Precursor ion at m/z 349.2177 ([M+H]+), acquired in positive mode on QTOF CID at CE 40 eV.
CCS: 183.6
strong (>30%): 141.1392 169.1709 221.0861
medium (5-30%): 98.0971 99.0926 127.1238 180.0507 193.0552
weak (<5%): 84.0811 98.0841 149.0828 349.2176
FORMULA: C17H28N6S
SMILES: Cc1cc2nnc(SCCCN3CCN(C(C)C)CC3)n2c(C)n1
